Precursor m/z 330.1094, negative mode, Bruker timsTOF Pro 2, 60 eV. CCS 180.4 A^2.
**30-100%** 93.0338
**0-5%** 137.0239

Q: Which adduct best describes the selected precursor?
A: [M-H]-
Q: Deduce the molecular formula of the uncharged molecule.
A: C16H17N3O5
Q: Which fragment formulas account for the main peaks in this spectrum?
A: 137.0239 C7H5O3-; 93.0338 C6H5O-
Q: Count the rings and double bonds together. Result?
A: 10
Q: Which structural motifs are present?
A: carboxylic acid, amide, benzene ring
Q: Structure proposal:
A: Cc1n[nH]c(=O)c(C(=O)NCCOc2ccc(C(=O)O)cc2)c1C
Q: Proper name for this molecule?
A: 4-{2-[(5,6-dimethyl-3-oxo-2,3-dihydropyridazin-4-yl)formamido]ethoxy}benzoic acid
